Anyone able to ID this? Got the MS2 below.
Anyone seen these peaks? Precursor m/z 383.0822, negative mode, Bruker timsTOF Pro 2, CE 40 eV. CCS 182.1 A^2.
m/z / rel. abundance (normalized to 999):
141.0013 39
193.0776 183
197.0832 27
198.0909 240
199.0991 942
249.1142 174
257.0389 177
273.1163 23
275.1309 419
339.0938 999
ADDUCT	[M-H]-
NEUTRAL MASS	384.0892
PRECURSOR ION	C18H15N4O4S-
FRAGMENTS	339.0938 C17H15N4O2S-, 199.0991 C11H11N4-, 141.0013 C6H5O2S-
NEUTRAL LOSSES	CO2 (carbon dioxide) to 339.0938
FORMULA	C18H16N4O4S
RDBE	13
GROUPS	carboxylic acid; aniline nitrogen; sulfonamide; benzene ring
SMILES	O=C(O)c1cccc(S(=O)(=O)Nc2cccc(-c3nnc4n3CCC4)c2)c1
